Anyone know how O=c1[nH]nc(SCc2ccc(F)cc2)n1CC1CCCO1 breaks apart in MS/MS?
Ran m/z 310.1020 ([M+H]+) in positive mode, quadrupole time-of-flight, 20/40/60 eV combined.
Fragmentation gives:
5 to 30%: 83.0299, 310.1033. over 30%: 109.0457.
